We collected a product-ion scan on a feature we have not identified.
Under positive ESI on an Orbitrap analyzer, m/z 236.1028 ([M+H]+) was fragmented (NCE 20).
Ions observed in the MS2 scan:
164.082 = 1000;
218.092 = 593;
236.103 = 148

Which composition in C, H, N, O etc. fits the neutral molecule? C11H13N3O3
Which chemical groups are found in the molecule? carboxylic acid, pyridine, pyrazole
Which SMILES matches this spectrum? Cc1cc(=O)n(CCC(=O)O)c2nn(C)cc12
